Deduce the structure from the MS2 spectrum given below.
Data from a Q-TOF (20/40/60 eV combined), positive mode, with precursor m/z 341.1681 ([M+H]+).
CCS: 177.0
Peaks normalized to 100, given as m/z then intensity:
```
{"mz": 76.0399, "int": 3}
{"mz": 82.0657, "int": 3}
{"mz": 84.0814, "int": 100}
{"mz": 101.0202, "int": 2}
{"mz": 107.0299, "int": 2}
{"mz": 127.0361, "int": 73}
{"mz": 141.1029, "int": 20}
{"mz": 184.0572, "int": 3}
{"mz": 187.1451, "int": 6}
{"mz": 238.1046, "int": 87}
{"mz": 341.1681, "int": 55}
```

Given [M+H]+, one obtains M = 341.1681 - 1.0073 = 340.1608 Da.
At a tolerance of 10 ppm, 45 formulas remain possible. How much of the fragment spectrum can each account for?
C12H20N8O4 +0.2 ppm, 99%
C12H28N4O3S2 +1.6 ppm, 98%
C17H22F2N2O3 +2.9 ppm, 100%
C11H24N4O8 +4.1 ppm, 98%
C10H25N6O5P -4.6 ppm, 99%
Coverage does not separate C17H22F2N2O3 from C12H20N8O4; the formula is C17H22F2N2O3 (+2.9 ppm, RDBE 7).
Assigned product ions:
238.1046 C13H14F2NO+, loss of C4H9NO2
187.1451 C9H19N2O2+, loss of C8H4F2O
141.1029 C7H13N2O+, loss of C10H10F2O2
127.0361 C7H5F2+, loss of C10H18N2O3
84.0814 C5H10N+, loss of C12H13F2NO3; tetrahydropyridinium (piperidine type)
Parts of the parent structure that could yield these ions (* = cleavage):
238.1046 *C1CCN(C(=O)Cc2cc(F)ccc2F)CC1
187.1451 *N1CCC(N(C)C(=O)OCC)CC1
127.0361 *Cc1cc(F)ccc1F
84.0814 *C1CCN(*)CC1
Confirmed: O=C(OCC)N(C)C1CCN(C(=O)Cc2cc(F)ccc2F)CC1 (C17H22F2N2O3).
